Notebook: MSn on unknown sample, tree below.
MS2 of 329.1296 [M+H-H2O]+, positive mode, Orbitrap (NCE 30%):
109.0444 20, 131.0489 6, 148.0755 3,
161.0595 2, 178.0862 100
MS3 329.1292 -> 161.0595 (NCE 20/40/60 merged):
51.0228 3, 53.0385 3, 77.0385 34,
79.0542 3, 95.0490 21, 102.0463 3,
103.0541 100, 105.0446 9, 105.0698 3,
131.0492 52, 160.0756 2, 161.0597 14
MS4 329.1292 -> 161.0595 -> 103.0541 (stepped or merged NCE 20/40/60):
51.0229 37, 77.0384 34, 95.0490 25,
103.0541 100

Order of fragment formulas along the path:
C18H18FN2O3+ -(C8H9FN2O)-> C10H9O2+ -(C2H2O2)-> C8H7+
Which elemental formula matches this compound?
C18H19FN2O4
Structure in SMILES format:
O=C(NCc1ccc(F)cc1)NCC(C)(O)c1ccc2c(c1)OCO2
